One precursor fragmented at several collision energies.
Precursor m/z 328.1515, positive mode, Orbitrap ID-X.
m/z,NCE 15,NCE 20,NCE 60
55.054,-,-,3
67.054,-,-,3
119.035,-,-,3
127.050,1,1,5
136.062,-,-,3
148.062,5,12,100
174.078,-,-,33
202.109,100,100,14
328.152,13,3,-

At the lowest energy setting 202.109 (C10H12N5+) is the base peak; at the highest, 148.062 (C6H6N5+) is.
Q: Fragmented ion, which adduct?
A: [M+H]+
Q: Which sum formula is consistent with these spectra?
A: C15H17N7O2
Q: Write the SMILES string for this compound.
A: COc1cnc(OC2CCN(c3ncnc4nc[nH]c34)CC2)nc1
